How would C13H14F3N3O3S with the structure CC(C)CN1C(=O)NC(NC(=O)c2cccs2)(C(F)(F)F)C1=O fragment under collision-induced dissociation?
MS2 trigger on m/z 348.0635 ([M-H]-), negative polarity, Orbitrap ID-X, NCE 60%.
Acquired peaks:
Strong [> 30 %] | 41.9982 [CNO-], 185.9830 [C7H2F2NOS-]
Medium [5–30 %] | 68.9954 [CF3-], 82.9958 [C4H3S-], 109.0403 [C5H5N2O-], 126.0019 [C5H4NOS-], 135.9862 [C6H2NOS-], 150.9971 [C6H3N2OS-]
Weak [≤ 5 %] | 57.9751, 143.9924, 203.0647, 205.9897 [C7H3F3NOS-]
